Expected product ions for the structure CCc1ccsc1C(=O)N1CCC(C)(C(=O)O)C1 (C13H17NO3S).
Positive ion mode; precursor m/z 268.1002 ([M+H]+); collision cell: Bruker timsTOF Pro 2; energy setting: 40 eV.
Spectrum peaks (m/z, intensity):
[77.039]=0.05 [97.011]=0.10 [111.027]=0.26 [121.011]=0.04 [139.022]=1.00
